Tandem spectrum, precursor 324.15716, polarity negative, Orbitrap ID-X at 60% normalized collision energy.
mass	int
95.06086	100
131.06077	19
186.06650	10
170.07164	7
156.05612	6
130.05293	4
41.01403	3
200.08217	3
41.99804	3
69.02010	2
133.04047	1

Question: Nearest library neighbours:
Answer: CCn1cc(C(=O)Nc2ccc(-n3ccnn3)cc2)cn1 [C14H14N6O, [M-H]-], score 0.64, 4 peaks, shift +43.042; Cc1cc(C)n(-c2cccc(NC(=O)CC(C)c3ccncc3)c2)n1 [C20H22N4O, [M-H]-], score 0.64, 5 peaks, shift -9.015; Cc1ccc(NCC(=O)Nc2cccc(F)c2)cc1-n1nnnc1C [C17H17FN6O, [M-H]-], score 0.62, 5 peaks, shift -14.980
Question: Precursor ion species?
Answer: [M-H]-
Question: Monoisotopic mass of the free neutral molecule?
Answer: 325.1651
Question: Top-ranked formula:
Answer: C16H19N7O
Question: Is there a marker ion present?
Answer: 41.99804 = cyanate
Question: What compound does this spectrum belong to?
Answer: EiM08-40251
Question: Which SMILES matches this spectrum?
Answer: Cc1cc(C)n(CCNC(=O)c2ccc(C)c(-n3cnnn3)c2)n1
